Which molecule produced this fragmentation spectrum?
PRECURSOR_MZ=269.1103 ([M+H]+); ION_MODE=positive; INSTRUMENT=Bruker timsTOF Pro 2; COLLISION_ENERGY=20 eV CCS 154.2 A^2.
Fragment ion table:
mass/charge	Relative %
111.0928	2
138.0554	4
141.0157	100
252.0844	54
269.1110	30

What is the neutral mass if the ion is [M+H]+? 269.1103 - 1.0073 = 268.1030 Da.
Elemental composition C13H14F2N2O2 (+2.6 ppm, RDBE 7), picked from 20 formulas within 10 ppm.
Given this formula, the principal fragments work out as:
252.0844 C13H12F2NO2+, loss of ammonia (H3N)
141.0157 C7H3F2O+, loss of C6H12N2O
138.0554 C7H8NO2+, loss of C6H7F2N
With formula C13H14F2N2O2, the structure that explains the spectrum is CC1CN(C(=O)c2ccc(F)cc2F)CC1C(N)=O.
Stereochemistry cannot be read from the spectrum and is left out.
